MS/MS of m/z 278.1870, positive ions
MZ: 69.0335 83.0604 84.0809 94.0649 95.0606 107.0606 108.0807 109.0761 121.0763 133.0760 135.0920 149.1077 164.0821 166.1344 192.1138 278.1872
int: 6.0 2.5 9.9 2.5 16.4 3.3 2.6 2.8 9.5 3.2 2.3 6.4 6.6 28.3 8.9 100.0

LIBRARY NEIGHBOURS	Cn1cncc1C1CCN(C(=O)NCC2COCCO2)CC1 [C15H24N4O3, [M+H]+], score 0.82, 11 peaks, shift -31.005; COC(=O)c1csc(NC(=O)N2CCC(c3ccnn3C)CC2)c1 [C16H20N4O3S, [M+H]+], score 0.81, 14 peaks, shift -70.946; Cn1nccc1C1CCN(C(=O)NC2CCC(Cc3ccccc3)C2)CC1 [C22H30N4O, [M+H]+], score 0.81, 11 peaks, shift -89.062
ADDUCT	[M+H]+
NEUTRAL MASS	277.1790
FORMULA	C15H23N3O2
PRECURSOR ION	C15H24N3O2+
FRAGMENTS	192.1138 C10H14N3O+; 166.1344 C9H16N3+; 121.0763 C7H9N2+; 95.0606 C5H7N2+; 84.0809 C5H10N+
DIAGNOSTIC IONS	84.0809 = tetrahydropyridinium (piperidine type)
SMILES	Cn1nccc1C1CCN(C(=O)CC2CCOC2)CC1
INSTRUMENT	Bruker timsTOF Pro 2
COLLISION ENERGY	20/40/60 eV combined
CCS	169.4
